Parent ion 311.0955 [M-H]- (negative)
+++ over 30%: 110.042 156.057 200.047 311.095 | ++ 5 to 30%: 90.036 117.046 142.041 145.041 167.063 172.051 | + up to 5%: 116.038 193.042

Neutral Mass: 312.1023
Candidate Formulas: C16H13FN4O2 (+1.7 ppm), C12H22Cl2N2O3 (+6.5 ppm), C11H20O10 (-9.2 ppm); 50 CHNOPSFCl formulas within 10 ppm
Formula: C16H13FN4O2
Smiles: O=C(CNC(=O)c1ccc2[nH]ncc2c1)Nc1cccc(F)c1
Instrument: Bruker timsTOF Pro 2
Collision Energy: stepped 20/40/60 eV
Ccs: 176.9
